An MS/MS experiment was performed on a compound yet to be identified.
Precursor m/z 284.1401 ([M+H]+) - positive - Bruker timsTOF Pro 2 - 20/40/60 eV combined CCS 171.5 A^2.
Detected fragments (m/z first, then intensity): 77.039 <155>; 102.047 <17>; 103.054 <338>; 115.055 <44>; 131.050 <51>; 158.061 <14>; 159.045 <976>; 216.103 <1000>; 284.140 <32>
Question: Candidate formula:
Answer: C16H17N3O2
Question: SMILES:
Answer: Cc1c(C(=O)NC(C)Cn2ccnc2)oc2ccccc12
